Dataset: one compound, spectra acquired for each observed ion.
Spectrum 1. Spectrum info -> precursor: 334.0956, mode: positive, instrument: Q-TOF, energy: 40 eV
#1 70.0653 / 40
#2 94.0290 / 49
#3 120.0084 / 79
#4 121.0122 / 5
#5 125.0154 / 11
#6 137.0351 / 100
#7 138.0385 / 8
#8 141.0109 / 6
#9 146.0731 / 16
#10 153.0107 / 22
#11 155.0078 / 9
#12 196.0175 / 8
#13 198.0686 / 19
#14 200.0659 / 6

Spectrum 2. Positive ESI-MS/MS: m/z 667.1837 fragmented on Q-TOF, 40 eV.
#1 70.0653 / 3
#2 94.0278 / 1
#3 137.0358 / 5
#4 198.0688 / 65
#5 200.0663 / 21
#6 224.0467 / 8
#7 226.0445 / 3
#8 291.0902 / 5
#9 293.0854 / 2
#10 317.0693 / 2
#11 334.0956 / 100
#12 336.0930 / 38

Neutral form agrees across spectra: 333.0883 from 334.0956 as [M+H]+; 333.0882 from 667.1837 as [2M+H]+.
FORMULA	C16H16ClN3O3
FRAGMENTS	from the [2M+H]+ precursor, 334.0956 C16H17ClN3O3+; 291.0902 C15H16ClN2O2+; 198.0688 C10H13ClNO+; 70.0653 C4H8N+
SMILES	NC(=O)c1c[nH]c(C(=O)N2CCC(Oc3cccc(Cl)c3)C2)c1
NAME	5-[3-(3-chlorophenoxy)pyrrolidine-1-carbonyl]-1H-pyrrole-3-carboxamide
